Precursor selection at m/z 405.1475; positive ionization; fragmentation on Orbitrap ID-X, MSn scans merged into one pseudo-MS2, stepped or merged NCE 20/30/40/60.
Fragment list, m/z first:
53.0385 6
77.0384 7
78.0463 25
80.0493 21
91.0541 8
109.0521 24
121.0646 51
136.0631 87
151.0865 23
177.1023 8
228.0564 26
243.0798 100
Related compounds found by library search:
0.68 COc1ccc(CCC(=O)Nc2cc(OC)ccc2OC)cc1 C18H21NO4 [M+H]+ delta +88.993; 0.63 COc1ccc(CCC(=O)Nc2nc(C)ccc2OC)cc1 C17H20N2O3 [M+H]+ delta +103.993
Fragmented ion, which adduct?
[M+H]+
Candidate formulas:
C17H28ClF3O3S (+0.6 ppm), C20H24N2O5S (-0.9 ppm), C14H23F3N2O8 (-1.1 ppm), C13H22ClFN10S (-4.9 ppm); 83 CHNOPSFCl formulas within 5 ppm
Elemental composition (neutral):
C20H24N2O5S
Ion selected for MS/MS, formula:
C20H25N2O5S+
Fragment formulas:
243.0798 C10H15N2O3S+, 228.0564 C9H12N2O3S+, 136.0631 C7H8N2O+, 121.0646 C8H9O+, 78.0463 C6H6+
Key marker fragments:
121.0646 = methoxybenzyl, 91.0541 = benzyl/tropylium, 77.0384 = phenyl
Propose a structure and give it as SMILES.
COc1ccc(CCC(=O)Nc2cc(N3CCCS3(=O)=O)ccc2OC)cc1
